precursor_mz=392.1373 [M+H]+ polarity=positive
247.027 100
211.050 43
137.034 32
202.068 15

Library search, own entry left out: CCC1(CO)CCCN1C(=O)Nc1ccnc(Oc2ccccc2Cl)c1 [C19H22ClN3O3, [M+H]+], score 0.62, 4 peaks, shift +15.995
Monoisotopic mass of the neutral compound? 391.1299
Which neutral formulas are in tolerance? C12H21F4N5O3S (-0.3 ppm), C19H22ClN3O4 (+0.4 ppm), C12H28Cl2N5O3P (-1.7 ppm), C14H22ClF4N3O3 (+3.7 ppm), C12H19ClFN9O3 (+4.3 ppm); 59 CHNOPSFCl formulas within 5 ppm
Molecular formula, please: C19H22ClN3O4
Elemental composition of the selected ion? C19H23ClN3O4+
Functional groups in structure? alcohol, methoxy, urea, benzene ring, pyridine, piperidine, aryl chloride
Give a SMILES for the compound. COCC1(O)CCN(C(=O)Nc2ccnc(Oc3ccccc3Cl)c2)CC1
Instrument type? Orbitrap ID-X
Energy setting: NCE 60%
